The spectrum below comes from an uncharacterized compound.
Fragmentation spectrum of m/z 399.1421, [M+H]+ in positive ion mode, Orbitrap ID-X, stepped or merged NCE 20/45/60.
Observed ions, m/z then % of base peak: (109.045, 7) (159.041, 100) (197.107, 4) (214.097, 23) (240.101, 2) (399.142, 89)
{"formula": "C21H17F3N4O", "groups": "benzene ring, pyrazole, pyrimidine, trifluoromethyl", "smiles": "Cc1ccc(-n2ncc3c(=O)n(Cc4cccc(C(F)(F)F)c4)cnc32)c(C)c1"}
